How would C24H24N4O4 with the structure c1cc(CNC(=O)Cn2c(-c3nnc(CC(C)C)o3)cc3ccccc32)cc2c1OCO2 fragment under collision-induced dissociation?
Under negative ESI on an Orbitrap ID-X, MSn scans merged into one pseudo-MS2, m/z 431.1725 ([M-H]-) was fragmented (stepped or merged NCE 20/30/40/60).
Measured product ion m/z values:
431.172 <1.000>
341.042 <0.112>
330.087 <0.124>
296.127 <0.167>
268.120 <0.099>
254.129 <0.199>
240.114 <0.300>
184.064 <0.093>
155.074 <0.101>
142.066 <0.705>
141.046 <0.748>
116.051 <0.176>
100.076 <0.257>
